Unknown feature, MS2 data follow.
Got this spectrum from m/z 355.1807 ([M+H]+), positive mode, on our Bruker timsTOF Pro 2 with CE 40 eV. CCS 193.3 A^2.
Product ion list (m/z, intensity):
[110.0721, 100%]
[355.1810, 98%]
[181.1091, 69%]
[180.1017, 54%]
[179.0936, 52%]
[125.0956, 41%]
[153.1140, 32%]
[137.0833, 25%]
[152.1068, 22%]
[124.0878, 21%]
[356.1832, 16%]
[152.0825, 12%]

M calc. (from [M+H]+): 355.1807 - 1.0073 = 354.1734 Da
Of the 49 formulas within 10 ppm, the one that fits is C16H26N4O3S (+2.4 ppm, RDBE 6).
Observed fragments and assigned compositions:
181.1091 C8H13N4O+, loss of C8H14O2S
179.0936 C8H11N4O+, loss of C8H16O2S
153.1140 C7H13N4+, loss of C9H14O3S
152.0825 C7H10N3O+, loss of C9H17NO2S
137.0833 C6H9N4+, loss of C10H18O3S
124.0878 C6H10N3+, loss of C10H17NO3S
110.0721 C5H8N3+, loss of C11H19NO3S
Each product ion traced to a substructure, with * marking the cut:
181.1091 *N1CCN(c2cnn(C)c2)C(=O)C1
179.0936 *N1CCN(c2cnn(C)c2)C(=O)C1
124.0878 *CCN(*)c1cnn(C)c1
110.0721 *CN(*)c1cnn(C)c1
Output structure Cn1cc(N2CCN(S(=O)(=O)CC3(C)CCCCC3)CC2=O)cn1, formula C16H26N4O3S.
